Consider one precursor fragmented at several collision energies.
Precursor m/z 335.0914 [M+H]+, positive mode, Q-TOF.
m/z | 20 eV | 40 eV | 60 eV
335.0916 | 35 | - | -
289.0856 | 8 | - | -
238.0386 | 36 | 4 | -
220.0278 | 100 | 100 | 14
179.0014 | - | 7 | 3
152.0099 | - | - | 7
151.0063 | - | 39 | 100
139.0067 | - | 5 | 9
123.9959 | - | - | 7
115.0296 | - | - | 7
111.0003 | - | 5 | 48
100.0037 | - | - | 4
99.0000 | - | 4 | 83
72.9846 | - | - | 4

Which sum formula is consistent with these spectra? C15H15ClN4O3. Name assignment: 2-{1-[1-(2-chlorophenyl)-5-methyl-1H-1,2,4-triazol-3-yl]-N-cyclopropylformamido}acetic acid. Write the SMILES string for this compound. Clc1ccccc1-n1nc(C(=O)N(CC(=O)O)C2CC2)nc1C.
